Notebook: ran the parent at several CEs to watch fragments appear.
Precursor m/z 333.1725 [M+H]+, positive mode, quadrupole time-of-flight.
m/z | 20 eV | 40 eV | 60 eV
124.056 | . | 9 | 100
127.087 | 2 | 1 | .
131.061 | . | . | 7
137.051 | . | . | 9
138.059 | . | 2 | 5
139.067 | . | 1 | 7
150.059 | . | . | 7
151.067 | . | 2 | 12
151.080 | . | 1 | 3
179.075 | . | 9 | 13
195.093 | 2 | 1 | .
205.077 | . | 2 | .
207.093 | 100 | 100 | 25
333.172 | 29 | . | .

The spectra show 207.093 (C11H12FN2O+) as the strongest signal at low energy, with 124.056 (C7H7FN+) taking its place at high energy.
FRAGMENTS	207.093 C11H12FN2O+; 179.075 C8H8FN4+; 151.067 C8H8FN2+; 124.056 C7H7FN+
FORMULA	C17H21FN4O2
SMILES	CC(C)(C)c1noc(CNc2cc(N3CCCC3=O)ccc2F)n1
NAME	1-(3-{[(3-tert-butyl-1,2,4-oxadiazol-5-yl)methyl]amino}-4-fluorophenyl)pyrrolidin-2-one
